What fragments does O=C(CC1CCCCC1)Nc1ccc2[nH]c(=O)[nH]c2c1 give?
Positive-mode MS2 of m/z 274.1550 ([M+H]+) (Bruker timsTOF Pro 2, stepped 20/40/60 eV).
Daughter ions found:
80.0494:4[C5H6N+] 95.0605:7 105.0454:3[C6H5N2+] 107.0604:8[C6H7N2+] 108.0680:6 122.0716:6[C6H8N3+] 133.0399:8[C7H5N2O+] 148.0532:2 149.0587:12 150.0666:29[C7H8N3O+] 151.0506:5 190.0614:6[C9H8N3O2+] 274.1553:100[C15H20N3O2+]
Collision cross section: 180.7
